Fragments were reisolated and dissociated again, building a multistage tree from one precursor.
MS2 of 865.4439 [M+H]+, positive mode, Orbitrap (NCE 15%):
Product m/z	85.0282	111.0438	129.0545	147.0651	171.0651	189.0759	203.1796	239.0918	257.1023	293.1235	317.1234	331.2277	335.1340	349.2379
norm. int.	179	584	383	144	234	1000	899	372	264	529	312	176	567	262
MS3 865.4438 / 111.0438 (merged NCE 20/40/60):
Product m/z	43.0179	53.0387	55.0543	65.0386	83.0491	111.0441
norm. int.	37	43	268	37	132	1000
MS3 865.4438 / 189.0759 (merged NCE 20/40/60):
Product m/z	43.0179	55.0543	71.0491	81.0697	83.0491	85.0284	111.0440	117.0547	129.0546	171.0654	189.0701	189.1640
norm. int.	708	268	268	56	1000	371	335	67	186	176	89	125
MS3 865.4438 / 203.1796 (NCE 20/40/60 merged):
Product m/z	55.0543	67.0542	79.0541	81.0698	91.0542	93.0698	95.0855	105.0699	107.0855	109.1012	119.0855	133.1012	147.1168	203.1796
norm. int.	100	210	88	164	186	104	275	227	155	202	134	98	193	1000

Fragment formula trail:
C41H69O19+, minus C35H62O17 gives C6H7O2+
C41H69O19+, minus C33H56O14 gives C8H13O5+
C41H69O19+, minus C26H46O19 gives C15H23+
{"formula": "C41H68O19", "class": "Prenol lipids / Terpene glycosides", "smiles": "C=CC(C)(O)CCC=C(C)CCC=C(C)COC1OC(C)C(OC2OC(C)C(OC3OC(C)C(OC4OC(C)C(OC(C)=O)C(O)C4O)C(O)C3O)C(O)C2O)C(O)C1O"}
